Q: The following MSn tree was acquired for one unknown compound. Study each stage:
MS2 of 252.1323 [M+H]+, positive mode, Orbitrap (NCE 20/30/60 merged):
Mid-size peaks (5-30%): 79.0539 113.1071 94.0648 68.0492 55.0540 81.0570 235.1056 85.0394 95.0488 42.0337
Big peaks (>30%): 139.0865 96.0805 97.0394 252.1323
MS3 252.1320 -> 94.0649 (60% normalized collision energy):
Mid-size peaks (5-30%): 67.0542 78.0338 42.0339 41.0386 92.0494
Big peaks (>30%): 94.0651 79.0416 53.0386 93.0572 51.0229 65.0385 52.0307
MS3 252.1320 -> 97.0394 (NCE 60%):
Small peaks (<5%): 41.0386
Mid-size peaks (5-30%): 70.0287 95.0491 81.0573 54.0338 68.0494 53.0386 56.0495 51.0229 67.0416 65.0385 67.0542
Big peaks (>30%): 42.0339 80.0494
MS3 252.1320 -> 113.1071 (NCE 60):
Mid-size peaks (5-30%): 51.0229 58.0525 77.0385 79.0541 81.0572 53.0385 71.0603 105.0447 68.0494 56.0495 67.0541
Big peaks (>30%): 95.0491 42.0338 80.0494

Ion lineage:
C10H17F3N3O+ -(C4H9F3N2O)-> C6H8N+
C10H17F3N3O+ -(C6H12F3N)-> C4H5N2O+
C10H17F3N3O+ -(C4H4F3NO)-> C6H13N2+
{"formula": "C10H16F3N3O", "smiles": "C1C2CCC2(N)CN1C(=O)NCCC(F)(F)F"}
